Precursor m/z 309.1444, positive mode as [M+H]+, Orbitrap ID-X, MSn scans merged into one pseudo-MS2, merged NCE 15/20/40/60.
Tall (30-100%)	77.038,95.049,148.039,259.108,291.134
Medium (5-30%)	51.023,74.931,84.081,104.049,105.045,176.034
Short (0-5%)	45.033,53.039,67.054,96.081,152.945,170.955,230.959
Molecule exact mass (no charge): 308.1372. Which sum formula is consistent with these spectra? C15H20N2O5. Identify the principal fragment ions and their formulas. 259.108 C14H15N2O3+, 148.039 C8H6NO2+, 77.038 C6H5+. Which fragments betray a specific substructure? 77.038 = phenyl. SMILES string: COCCC(C)(O)CNC(=O)Cn1c(=O)oc2ccccc21.
